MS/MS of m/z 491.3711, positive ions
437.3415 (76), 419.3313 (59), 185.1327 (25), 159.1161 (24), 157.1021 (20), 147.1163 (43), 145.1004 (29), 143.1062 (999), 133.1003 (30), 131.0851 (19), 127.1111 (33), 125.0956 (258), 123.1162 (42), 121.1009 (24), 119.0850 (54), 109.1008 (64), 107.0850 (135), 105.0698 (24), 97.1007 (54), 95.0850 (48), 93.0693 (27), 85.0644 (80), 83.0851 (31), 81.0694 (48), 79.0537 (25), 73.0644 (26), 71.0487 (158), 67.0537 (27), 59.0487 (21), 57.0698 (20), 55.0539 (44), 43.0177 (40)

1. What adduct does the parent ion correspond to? [M+H]+
2. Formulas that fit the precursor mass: C23H47FN6O4 (-0.9 ppm), C28H52F2O2S (-3.6 ppm), C30H50O5 (-4.1 ppm); 19 CHNOPSFCl formulas within 5 ppm
3. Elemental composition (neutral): C30H50O5
4. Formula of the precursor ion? C30H51O5+
5. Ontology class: Lipids and lipid-like molecules > Prenol lipids > Terpene glycosides
6. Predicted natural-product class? Terpenoids > Triterpenoids
7. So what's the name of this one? Cycloastragenol
8. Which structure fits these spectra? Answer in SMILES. CC(C)(O)C1CCC(C)(C2C(O)CC3(C)C4CC(O)C5C(C)(C)C(O)CCC56CC46CCC23C)O1
9. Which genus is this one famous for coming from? Astragalus
10. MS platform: Orbitrap ID-X
11. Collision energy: NCE 20/30/60 merged
